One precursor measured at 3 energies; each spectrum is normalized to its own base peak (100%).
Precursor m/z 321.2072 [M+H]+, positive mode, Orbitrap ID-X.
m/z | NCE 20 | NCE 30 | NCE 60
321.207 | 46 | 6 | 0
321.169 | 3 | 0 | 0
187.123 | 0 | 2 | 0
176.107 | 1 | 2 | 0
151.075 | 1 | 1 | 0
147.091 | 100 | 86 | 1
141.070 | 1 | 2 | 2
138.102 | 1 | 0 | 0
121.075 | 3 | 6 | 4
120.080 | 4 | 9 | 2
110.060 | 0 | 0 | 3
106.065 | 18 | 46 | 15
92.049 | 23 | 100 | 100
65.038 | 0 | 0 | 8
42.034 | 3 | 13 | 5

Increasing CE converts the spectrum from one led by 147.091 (C9H11N2+) to one led by 92.049 (C6H6N+).
Q: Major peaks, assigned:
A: 147.091 C9H11N2+, 106.065 C7H8N+, 92.049 C6H6N+, 42.034 C2H4N+
Q: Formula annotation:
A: C20H24N4
Q: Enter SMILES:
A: CC(C)(C)c1nc2ccccc2n1C1CN(Cc2cccnc2)C1
